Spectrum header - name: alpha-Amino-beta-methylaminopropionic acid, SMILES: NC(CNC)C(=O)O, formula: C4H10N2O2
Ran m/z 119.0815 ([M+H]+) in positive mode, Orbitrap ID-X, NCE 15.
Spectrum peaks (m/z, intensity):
Strong (>30%) at m/z 44.0493 [C2H6N+] 88.0389 [C3H6NO2+] 102.0546 [C4H8NO2+] 119.0811 [C4H11N2O2+].
Medium (5-30%) at m/z 56.0492 [C3H6N+] 73.0757 [C3H9N2+] 76.0389 [C2H6NO2+].
Weak (<5%) at m/z 42.0337 [C2H4N+].
